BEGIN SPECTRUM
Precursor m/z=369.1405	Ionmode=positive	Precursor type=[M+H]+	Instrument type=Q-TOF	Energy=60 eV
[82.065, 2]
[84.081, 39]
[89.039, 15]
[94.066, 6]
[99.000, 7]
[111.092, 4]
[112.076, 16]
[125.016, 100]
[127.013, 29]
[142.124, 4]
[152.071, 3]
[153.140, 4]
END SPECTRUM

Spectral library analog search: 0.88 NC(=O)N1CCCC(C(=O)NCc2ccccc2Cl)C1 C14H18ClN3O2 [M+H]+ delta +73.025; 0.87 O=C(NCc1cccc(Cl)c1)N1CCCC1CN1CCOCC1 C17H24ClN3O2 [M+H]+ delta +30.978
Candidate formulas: C12H24ClF3N2O5 (+1.7 ppm), C18H25ClN2O2S (+1.9 ppm), C10H24Cl2F2N6O2 (+7.2 ppm); 100 CHNOPSFCl formulas within 10 ppm
Formula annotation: C18H25ClN2O2S
Precursor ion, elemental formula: C18H26ClN2O2S+
Can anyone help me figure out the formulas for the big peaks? 153.140 C9H17N2+, 112.076 C6H10NO+, 94.066 C6H8N+, 89.039 C7H5+, 84.081 C5H10N+
Calculate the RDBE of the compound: 7
Exam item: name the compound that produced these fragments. 1-(2-{[(3-chlorophenyl)methyl]sulfanyl}acetyl)-N-propylpiperidine-3-carboxamide
Molecular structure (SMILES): CCCNC(=O)C1CCCN(C(=O)CSCc2cccc(Cl)c2)C1
